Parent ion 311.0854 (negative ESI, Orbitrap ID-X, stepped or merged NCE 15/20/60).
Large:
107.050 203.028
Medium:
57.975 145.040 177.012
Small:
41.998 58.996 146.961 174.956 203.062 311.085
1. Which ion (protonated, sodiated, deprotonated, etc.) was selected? [M-H]-
2. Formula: C17H16N2O2S
3. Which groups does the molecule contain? thioether; benzene ring; pyrimidine
4. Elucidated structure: Cc1cccc(OCCSc2nc(=O)c3ccccc3[nH]2)c1
